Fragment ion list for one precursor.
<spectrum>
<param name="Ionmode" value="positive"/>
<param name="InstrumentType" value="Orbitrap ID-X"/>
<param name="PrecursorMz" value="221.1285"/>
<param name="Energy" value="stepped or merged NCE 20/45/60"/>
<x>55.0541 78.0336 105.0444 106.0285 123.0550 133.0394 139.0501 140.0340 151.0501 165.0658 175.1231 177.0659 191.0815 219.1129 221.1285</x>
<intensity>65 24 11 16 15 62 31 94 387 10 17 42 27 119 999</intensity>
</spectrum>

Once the [M+H]+ adduct is accounted for, M = 221.1285 - 1.0073 = 220.1212 Da.
The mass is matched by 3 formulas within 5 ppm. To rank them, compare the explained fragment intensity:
C12H16N2O2 +0.2 ppm, 90%
C7H17ClN6 +4.1 ppm, 7%
C9H17FN2O3 -5.0 ppm, 7%
Under C12H16N2O2, m/z 175.1231 reads as C11H15N2+; under C7H17ClN6 it has no valid formula.
Since C12H16N2O2 explains more fragment intensity than any rival, it was chosen (+0.2 ppm, RDBE 6).
Annotated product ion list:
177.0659 C9H9N2O2+, loss of C3H8
151.0501 C7H7N2O2+, loss of C5H10
139.0501 C6H7N2O2+, loss of C6H10
133.0394 C7H5N2O+, loss of C5H12O
55.0541 C4H7+, loss of C8H10N2O2
Structure: CC1CCN(c2ccc(C(=O)O)cn2)CC1 (C12H16N2O2).
